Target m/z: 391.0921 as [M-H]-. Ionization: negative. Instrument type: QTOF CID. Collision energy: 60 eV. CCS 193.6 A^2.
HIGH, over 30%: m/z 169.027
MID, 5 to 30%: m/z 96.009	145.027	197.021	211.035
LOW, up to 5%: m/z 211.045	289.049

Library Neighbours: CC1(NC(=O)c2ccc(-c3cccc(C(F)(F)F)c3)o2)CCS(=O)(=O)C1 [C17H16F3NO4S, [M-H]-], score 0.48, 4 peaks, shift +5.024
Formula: C19H15F3N2O4
Fragments: 289.049 C16H8F3O2-; 145.027 C7H4F3-; 96.009 C4H2NO2-
Smiles: FC(F)(F)c1cccc(-c2ccc(C(=O)N(C3CC3)C3CC(=O)NC3=O)o2)c1
